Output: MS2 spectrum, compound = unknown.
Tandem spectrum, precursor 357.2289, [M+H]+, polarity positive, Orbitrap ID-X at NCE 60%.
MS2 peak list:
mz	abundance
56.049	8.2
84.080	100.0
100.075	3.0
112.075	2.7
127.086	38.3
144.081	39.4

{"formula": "C20H28N4O2", "smiles": "C(=O)(NCCc1c[nH]c2ccccc12)N1CCCC1CN1CCOCC1"}
